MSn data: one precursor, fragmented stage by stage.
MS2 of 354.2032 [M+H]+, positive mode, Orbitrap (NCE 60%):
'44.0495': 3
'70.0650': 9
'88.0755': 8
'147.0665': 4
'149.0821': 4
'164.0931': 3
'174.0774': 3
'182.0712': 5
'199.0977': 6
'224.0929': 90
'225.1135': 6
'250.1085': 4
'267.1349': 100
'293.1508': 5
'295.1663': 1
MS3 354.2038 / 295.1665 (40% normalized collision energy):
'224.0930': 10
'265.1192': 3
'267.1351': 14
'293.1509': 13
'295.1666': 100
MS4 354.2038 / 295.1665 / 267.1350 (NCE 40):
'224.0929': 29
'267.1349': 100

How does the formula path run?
C18H24N7O+, minus C2H5NO gives C16H19N6+, minus C2H4 gives C14H15N6+
Empirical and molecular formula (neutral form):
C18H23N7O
Give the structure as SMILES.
Cn1ncc2c(Nc3ccccc3)nc(N3CCN(CCO)CC3)nc21
